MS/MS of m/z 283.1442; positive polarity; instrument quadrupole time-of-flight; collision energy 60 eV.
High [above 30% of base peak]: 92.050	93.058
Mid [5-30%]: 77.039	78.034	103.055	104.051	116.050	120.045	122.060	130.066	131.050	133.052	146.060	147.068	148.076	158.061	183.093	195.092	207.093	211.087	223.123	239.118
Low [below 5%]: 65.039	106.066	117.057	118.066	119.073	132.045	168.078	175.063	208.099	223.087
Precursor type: [M+H]+
Determine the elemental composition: C17H18N2O2
Functional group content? amide; methoxy; benzene ring; pyridine
Give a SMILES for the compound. COc1cccc2c1N(C(=O)c1ccc(C)nc1)CCC2
